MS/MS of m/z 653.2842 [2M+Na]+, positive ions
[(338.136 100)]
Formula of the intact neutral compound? C18H21NO4
Instrument: Bruker timsTOF Pro 2
Energy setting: stepped 20/40/60 eV
CCS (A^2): 261.2
